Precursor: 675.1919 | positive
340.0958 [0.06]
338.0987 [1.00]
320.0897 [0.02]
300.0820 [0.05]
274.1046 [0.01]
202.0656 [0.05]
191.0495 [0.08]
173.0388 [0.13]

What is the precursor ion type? [2M+H]+
Provide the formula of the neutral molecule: C12H17F2N3O4S
Any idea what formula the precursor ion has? C24H35F4N6O8S2+
Ring/double-bond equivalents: 5
Write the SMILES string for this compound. CCn1cc(S(=O)(=O)N2CCC(F)(F)C(C(=O)O)C2)nc1C
Instrument: Bruker timsTOF Pro 2
Energy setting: stepped 20/40/60 eV
CCS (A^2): 233.3
